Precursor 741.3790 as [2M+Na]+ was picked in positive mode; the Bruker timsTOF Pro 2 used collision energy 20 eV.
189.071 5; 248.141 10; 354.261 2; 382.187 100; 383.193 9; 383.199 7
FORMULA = C18H25N5O3
SMILES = CCCc1nc(CN2CCC(Oc3ccnc(CNC(C)=O)c3)C2)no1
